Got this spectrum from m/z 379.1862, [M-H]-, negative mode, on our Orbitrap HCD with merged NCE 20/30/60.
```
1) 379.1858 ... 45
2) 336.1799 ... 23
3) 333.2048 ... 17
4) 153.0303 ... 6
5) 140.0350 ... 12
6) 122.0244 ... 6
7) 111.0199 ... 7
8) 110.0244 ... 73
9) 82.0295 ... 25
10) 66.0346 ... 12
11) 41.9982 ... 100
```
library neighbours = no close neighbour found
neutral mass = 380.1947
formula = C19H28N2O6
fragments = 336.1799 C18H26NO5-, 153.0303 C6H5N2O3-, 140.0350 C6H6NO3-, 122.0244 C6H4NO2-, 111.0199 C4H3N2O2-, 110.0244 C5H4NO2-, 41.9982 CNO-
rdbe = 7
class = Nucleosides, nucleotides, and analogues / Pyrimidine nucleosides
smiles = C(CCC(C)=CCOCC1OC(n2ccc(=O)[nH]c2=O)C(O)C1O)=C(C)C
name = Simamycin
